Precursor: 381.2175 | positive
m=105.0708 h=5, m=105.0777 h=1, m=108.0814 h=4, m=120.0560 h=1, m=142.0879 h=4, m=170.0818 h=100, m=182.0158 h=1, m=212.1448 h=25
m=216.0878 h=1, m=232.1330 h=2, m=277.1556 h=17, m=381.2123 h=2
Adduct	[M+H]+
Neutral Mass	380.2100
Formula	C23H28N2O3
Fragments	277.1556 C15H21N2O3+; 212.1448 C15H18N+; 170.0818 C8H12NO3+; 108.0814 C7H10N+; 105.0708 C8H9+
Smiles	CC(c1ccccc1)N(Cc1ccccc1)C(=O)CN1CCCCC(O)C1=O
Instrument	Bruker timsTOF Pro 2
Collision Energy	20 eV
Ccs	282.9
